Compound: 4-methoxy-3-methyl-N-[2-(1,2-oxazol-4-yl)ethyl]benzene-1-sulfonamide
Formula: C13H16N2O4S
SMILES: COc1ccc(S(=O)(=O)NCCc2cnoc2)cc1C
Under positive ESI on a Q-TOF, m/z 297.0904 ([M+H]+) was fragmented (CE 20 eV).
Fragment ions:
185.027 100 C8H9O3S+
121.066 37 C8H9O+
137.061 22
112.064 19 C5H8N2O+
149.072 17
91.055 10 C7H7+
95.061 8 C5H7N2+
297.091 7 C13H17N2O4S+
169.033 7 C8H9O2S+
111.056 7 C5H7N2O+
83.061 3 C4H7N2+
139.076 3
Collision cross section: 171.4
